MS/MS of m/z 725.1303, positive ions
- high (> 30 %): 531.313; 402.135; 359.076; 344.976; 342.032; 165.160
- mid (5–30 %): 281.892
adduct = [2M+Na]+
formula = C15H17N3O3S2
instrument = Bruker timsTOF Pro 2
collision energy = stepped 20/40/60 eV
ccs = 287.8
